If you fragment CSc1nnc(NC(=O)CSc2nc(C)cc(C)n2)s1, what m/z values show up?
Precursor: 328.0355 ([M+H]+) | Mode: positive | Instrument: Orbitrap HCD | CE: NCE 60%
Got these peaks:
# m/e	Int. %
94.065	30
95.073	5
136.022	2
153.048	100
181.043	7
